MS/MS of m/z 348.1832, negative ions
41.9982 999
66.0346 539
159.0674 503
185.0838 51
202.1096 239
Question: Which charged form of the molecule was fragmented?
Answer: [M-H]-
Question: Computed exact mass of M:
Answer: 349.1903
Question: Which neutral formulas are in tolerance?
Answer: C20H23N5O (+0.6 ppm), C14H28ClF4N3 (-0.9 ppm), C20H31NS2 (+2.0 ppm), C19H27NO5 (+4.4 ppm); 14 CHNOPSFCl formulas within 5 ppm
Question: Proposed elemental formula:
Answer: C20H23N5O
Question: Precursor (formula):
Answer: C20H22N5O-
Question: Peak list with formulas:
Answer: 202.1096 C10H12N5-, 185.0838 C10H9N4-, 159.0674 C8H7N4-, 66.0346 C4H4N-, 41.9982 CNO-
Question: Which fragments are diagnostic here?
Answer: 41.9982 = cyanate
Question: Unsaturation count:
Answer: 12
Question: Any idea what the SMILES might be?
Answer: CCC(C(=O)NCCNc1ccc(-n2cccc2)nn1)c1ccccc1
Question: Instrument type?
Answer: Orbitrap ID-X
Question: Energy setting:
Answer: 60% (normalized)
